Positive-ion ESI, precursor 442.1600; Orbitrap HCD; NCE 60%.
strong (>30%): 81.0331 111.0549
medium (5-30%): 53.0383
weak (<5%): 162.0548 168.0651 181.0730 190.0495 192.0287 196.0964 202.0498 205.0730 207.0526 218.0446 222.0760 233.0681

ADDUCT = [M+H]+
NEUTRAL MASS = 441.1536
PRECURSOR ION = C22H24N3O7+
FRAGMENTS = 222.0760 C11H12NO4+; 111.0549 C5H7N2O+; 81.0331 C5H5O+; 53.0383 C4H5+
FORMULA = C22H23N3O7
RDBE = 13
GROUPS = amide, lactam, methoxy, benzene ring
SMILES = COc1cc(NC(=O)C2C3C=CC4(CN(c5cc(C)on5)C(=O)C24)O3)cc(OC)c1OC
